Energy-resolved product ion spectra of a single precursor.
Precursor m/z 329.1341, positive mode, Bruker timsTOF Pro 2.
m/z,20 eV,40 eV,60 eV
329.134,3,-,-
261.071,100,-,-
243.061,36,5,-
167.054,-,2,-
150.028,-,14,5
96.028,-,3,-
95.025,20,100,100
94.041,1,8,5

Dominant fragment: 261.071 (C8H8F3N6O+) at low energy, 95.025 (C4H3N2O+) at high energy.
Adduct: [M+H]+
Fragments: 261.071 C8H8F3N6O+; 243.061 C8H6F3N6+; 150.028 C4H3F3N3+; 95.025 C4H3N2O+
Formula: C13H15F3N6O
Smiles: FC(F)(F)c1n[nH]c(CNC(=O)c2ccnn2C2CCCC2)n1
